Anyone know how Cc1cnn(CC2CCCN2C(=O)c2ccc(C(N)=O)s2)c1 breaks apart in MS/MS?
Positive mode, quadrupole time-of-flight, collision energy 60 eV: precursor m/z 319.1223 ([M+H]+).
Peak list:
major (above 30% of base peak): 110.991 [C5H3OS+] 153.997 [C6H4NO2S+]
moderate (5-30%): 82.995 [C4H3S+]
minor (below 5%): 97.011 [C5H5S+] 140.017 [C6H6NOS+] 155.992
CCS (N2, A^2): 176.4
